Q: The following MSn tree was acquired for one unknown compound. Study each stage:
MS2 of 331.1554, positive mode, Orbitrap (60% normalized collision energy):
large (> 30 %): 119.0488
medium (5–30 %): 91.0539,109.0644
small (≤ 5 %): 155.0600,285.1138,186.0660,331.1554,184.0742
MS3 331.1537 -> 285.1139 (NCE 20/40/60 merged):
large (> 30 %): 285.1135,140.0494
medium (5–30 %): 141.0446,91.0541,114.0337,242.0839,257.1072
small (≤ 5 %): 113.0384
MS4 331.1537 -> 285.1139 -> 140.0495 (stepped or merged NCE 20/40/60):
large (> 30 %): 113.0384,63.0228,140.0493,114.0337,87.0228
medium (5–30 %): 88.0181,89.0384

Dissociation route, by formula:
C20H19N4O+ -(C2H6O)-> C18H13N4+
ADDUCT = [M+H]+
FORMULA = C20H18N4O
SMILES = n1c2ccccc2cc2c(NC(=O)c3ccc(C)cc3)nn(CC)c12
